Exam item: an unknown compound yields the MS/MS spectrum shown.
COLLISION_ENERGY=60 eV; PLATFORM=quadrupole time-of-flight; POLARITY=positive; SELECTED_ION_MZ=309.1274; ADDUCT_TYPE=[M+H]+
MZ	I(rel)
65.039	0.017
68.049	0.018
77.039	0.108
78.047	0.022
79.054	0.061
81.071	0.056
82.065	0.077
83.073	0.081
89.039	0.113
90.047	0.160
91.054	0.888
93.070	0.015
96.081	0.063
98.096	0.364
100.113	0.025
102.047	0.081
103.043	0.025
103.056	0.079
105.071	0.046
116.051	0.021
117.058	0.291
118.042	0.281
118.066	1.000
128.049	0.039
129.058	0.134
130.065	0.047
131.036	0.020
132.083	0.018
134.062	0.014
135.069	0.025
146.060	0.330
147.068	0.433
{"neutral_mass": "308.1195", "precursor_ion": "C15H21N2O3S+", "fragments": "147.068 C9H9NO+, 146.060 C9H8NO+, 118.066 C8H8N+, 118.042 C8H6O+, 117.058 C8H7N+, 98.096 C6H12N+, 91.054 C7H7+, 90.047 C7H6+", "formula": "C15H20N2O3S", "rdbe": "7", "smiles": "CC1(C)CCN(S(=O)(=O)c2ccc3c(c2)C(=O)NCC3)C1", "name": "7-[(3,3-dimethylpyrrolidin-1-yl)sulfonyl]-1,2,3,4-tetrahydroisoquinolin-1-one"}
